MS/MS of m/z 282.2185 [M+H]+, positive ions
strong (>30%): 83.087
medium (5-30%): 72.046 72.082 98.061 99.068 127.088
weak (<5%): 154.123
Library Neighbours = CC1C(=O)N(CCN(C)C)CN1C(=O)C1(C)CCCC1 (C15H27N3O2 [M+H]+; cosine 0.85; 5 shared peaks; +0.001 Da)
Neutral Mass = 281.2103
Candidate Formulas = C8H27N9S (+0.7 ppm), C12H28FN3O3 (-0.9 ppm), C15H27N3O2 (+3.2 ppm), C8H24FN9O (+8.7 ppm), C10H25F2N7 (-9.7 ppm); 6 CHNOPSFCl formulas within 10 ppm
Formula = C15H27N3O2
Smiles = C(CN(C)C)N1CN(C(=O)C2CCC(C)C2)C(C)C1=O
Instrument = Bruker timsTOF Pro 2
Collision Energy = 60 eV
Ccs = 176.7
